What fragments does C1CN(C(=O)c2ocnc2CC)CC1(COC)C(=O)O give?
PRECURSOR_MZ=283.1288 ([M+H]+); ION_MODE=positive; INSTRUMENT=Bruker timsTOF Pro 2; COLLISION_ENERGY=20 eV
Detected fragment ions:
large (30-100%)	110.0605 124.0400 205.0979 237.1242 265.1191 283.1296
medium (5-30%)	96.0451 113.0601 207.1130 233.0929
small (0-5%)	82.0656 142.0868 186.0772 235.1090
